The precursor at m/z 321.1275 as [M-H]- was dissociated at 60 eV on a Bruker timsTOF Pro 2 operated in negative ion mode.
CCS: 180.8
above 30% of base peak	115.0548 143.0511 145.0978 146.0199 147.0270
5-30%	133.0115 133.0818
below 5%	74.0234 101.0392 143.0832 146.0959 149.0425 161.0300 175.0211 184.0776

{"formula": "C16H22N2O3S", "smiles": "CN(C)CCN(CC(=O)O)C(=O)C1SCCc2ccccc21"}
